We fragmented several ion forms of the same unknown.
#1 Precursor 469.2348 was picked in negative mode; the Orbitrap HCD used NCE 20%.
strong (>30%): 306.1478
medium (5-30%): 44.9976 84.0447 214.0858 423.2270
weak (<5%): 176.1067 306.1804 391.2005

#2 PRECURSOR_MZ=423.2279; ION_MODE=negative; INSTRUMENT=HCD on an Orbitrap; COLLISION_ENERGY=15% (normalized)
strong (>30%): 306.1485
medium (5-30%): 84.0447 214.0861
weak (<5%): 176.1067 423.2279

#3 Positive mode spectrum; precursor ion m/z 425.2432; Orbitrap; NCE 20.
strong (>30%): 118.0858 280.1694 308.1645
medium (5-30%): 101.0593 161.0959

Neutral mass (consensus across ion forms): 424.2366 from 469.2348 as [M+HCOO]-; 424.2352 from 423.2279 as [M-H]-; 424.2359 from 425.2432 as [M+H]+
Empirical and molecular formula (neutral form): C25H32N2O4. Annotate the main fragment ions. from the [M+H]+ precursor, 308.1645 C20H22NO2+; 280.1694 C19H22NO+; 161.0959 C11H13O+; 118.0858 C5H12NO2+; 101.0593 C5H9O2+. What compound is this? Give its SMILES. CC(C)(C)c1ccc(C(=O)NC(Cc2ccccc2)C(=O)NCCCC(=O)OC)cc1.
